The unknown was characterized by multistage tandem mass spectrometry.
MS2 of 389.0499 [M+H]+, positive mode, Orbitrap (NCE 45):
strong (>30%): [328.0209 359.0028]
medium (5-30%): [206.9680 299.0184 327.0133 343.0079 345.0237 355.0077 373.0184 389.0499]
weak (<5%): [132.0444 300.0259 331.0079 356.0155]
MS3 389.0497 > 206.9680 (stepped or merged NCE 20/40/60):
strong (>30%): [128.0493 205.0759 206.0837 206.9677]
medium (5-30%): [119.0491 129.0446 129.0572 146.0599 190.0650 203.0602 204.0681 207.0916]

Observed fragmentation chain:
C18H18BrN2O3+ -(C9H12NO3)-> C9H6BrN+
1. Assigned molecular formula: C18H17BrN2O3
2. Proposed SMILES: c1c(Nc2ccnc3ccc(Br)cc23)cc(OC)c(OC)c1OC
3. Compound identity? SGC-GAK-1
